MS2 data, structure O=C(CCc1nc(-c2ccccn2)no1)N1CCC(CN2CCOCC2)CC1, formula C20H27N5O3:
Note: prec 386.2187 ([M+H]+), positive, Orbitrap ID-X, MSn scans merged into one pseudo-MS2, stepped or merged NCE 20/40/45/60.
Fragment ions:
# Ion m/z | rel. int. | ion
120.055 | 1.00 | C6H6N3+
98.096 | 0.99 | C6H12N+
386.219 | 0.67 | C20H28N5O3+
174.066 | 0.50 | C9H8N3O+
96.044 | 0.31 | C5H6NO+
100.076 | 0.27 | C5H10NO+
78.034 | 0.13 | C5H4N+
168.138 | 0.13 | C10H18NO+
51.023 | 0.10 | C4H3+
202.061 | 0.09 | C10H8N3O2+
121.039 | 0.06 | 
180.102 | 0.06 | C10H14NO2+
